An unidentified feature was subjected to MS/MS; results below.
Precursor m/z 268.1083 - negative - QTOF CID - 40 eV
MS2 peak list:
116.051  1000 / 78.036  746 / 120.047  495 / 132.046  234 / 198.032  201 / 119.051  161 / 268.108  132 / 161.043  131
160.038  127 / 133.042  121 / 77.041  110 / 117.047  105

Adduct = [M-H]-
Formula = C15H15N3O2
Groups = amide, benzene ring, pyridine
Smiles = O=C(CNC(=O)c1ccccc1)NCc1ccncc1
Name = 2-(phenylformamido)-N-[(pyridin-4-yl)methyl]acetamide
